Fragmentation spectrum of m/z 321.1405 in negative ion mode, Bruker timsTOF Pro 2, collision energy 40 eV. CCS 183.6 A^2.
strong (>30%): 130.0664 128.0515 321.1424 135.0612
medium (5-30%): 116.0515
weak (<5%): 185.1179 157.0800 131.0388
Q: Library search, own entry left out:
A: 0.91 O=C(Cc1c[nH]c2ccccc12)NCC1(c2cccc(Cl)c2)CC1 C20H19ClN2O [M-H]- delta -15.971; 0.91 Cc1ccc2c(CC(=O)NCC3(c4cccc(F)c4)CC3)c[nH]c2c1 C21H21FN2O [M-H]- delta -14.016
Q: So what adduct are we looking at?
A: [M-H]-
Q: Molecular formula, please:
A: C20H19FN2O
Q: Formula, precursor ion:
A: C20H18FN2O-
Q: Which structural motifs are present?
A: amide, benzene ring, indole, aryl fluoride
Q: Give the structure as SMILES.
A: O=C(Cc1c[nH]c2ccccc12)NCC1(c2cccc(F)c2)CC1
